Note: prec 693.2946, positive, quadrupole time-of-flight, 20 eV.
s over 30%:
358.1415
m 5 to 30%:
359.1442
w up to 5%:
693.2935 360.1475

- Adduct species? [2M+Na]+
- What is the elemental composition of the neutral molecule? C21H21NO3
